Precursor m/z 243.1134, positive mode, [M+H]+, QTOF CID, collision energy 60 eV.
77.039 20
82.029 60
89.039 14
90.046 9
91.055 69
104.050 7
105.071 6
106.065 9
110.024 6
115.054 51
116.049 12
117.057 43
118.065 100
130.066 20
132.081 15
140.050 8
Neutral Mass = 242.1055
Formula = C14H14N2O2
Diagnostic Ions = 91.055 = benzyl/tropylium, 77.039 = phenyl
Smiles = Cc1cc(C(=O)N2c3ccccc3CC2C)on1
Name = 2-methyl-1-(3-methyl-1,2-oxazole-5-carbonyl)-2,3-dihydro-1H-indole
